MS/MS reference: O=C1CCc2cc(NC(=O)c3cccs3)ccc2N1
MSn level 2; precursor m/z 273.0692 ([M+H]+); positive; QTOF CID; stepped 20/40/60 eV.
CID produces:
**intense** 110.990 [C5H3OS+] / 273.070 [C14H13N2O2S+]
**moderate** 82.995 [C4H3S+] / 133.077 [C8H9N2+] / 161.071 [C9H9N2O+]
**faint** 116.050 [C8H6N+] / 117.058 [C8H7N+] / 122.060 / 146.061 [C9H8NO+] / 147.057 [C8H7N2O+] / 162.080 [C9H10N2O+] / 171.056 [C10H7N2O+] / 189.067 [C10H9N2O2+]
CCS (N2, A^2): 168.6
